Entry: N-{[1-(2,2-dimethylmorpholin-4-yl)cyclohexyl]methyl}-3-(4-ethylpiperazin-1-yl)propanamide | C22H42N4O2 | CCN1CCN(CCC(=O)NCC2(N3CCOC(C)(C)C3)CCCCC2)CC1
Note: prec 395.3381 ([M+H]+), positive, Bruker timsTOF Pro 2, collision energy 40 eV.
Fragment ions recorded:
70.0654 ... 49
84.0809 ... 91
115.1234 ... 58
116.1074 ... 57
127.1234 ... 999
166.1228 ... 157
280.2384 ... 120
281.2348 ... 35
